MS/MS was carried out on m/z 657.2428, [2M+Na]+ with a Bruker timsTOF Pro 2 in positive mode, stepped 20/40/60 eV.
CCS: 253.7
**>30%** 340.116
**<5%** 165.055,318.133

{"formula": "C17H19NO5", "precursor_ion": "C34H38N2NaO10+", "fragments": "340.116 C17H19NNaO5+", "groups": "amide, methoxy, benzene ring", "smiles": "COc1cc(NC(=O)c2cc(OC)ccc2OC)cc(OC)c1"}
